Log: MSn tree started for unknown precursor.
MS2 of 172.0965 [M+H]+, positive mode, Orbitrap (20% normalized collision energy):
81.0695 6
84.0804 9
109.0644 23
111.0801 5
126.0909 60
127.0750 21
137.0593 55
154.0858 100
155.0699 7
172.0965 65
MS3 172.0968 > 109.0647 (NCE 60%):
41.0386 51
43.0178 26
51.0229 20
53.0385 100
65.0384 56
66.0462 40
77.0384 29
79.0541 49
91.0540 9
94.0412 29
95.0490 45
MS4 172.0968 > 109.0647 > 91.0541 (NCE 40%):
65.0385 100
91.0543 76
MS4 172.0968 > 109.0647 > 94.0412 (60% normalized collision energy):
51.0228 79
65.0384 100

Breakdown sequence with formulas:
C8H14NO3+ -(CH5NO2)-> C7H9O+ -(H2O)-> C7H7+
C8H14NO3+ -(CH5NO2)-> C7H9O+ -(CH3)-> C6H6O+
formula	C8H13NO3
smiles	CC1(CCC(=O)O)CCC(=O)N1
name	3-(2-methyl-5-oxopyrrolidin-2-yl)propanoic acid
